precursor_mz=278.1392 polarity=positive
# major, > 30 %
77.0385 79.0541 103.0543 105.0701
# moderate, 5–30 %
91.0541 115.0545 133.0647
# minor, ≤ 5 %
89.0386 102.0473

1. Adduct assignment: [M+H]+
2. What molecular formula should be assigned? C15H19NO4
3. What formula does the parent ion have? C15H20NO4+
4. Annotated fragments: 105.0701 C8H9+, 79.0541 C6H7+, 77.0385 C6H5+
5. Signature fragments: 91.0541 = benzyl/tropylium, 77.0385 = phenyl
6. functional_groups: carboxylic acid, amide, methoxy, benzene ring, pyrrolidine
7. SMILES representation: CCc1ccccc1C(=O)N1CCC(OC)(C(=O)O)C1
8. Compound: 1-(2-ethylbenzoyl)-3-methoxypyrrolidine-3-carboxylic acid
9. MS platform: Bruker timsTOF Pro 2
10. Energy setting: 60 eV
11. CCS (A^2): 161.1
